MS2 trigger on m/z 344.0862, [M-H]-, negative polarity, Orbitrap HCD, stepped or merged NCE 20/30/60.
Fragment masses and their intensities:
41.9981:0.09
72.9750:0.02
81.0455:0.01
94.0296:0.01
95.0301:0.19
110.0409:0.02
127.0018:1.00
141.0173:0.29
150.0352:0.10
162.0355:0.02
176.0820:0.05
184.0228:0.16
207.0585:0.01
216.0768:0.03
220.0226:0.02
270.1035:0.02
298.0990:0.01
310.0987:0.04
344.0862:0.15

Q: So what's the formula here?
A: C17H16FN3O2S
Q: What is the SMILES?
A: Cn1nccc1-c1ccc(CNC(=O)CSc2ccc(F)cc2)o1
